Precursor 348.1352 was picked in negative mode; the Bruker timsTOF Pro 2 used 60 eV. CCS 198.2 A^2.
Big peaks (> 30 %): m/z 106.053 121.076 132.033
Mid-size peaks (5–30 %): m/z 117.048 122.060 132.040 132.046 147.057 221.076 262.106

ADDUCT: [M-H]-
PRECURSOR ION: C20H18N3O3-
FRAGMENTS: 132.033 C7H4N2O-; 121.076 C7H9N2-; 106.053 C6H6N2-
FORMULA: C20H19N3O3
GROUPS: amide; benzene ring; pyridine; furan
SMILES: CCc1cnccc1NC(=O)c1ccc(C)c(NC(=O)c2ccco2)c1
